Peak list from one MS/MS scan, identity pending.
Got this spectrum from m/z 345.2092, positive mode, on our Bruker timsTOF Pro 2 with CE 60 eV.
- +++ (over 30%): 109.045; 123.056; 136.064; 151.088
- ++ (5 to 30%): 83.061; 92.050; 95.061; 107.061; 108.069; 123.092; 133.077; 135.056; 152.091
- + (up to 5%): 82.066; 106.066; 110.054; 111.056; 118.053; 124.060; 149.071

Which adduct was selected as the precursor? [M+H]+. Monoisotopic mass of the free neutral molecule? 344.2012. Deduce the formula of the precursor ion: C19H26FN4O+. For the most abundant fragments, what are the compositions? 151.088 C8H11N2O+, 123.056 C6H7N2O+, 109.045 C7H6F+. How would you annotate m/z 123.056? C6H7N2O+. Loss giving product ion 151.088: C11H15FN2. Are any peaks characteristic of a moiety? 109.045 = fluorobenzyl. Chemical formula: C19H25FN4O. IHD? 9. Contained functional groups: amide, tertiary amine, benzene ring, piperazine, pyrazole, aryl fluoride. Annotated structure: Cc1n[nH]c(C(C)C)c1C(=O)N1CCN(Cc2cccc(F)c2)CC1.
